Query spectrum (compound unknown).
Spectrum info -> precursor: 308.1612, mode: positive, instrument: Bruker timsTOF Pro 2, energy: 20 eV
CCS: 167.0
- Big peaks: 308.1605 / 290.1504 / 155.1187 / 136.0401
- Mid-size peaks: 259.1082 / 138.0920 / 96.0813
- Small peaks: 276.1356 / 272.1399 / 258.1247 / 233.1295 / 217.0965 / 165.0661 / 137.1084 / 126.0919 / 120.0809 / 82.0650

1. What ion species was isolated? [M+H]+
2. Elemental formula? C15H21N3O4
3. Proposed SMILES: CNC(=O)CC1(O)CCCN(C(=O)c2cccnc2OC)C1
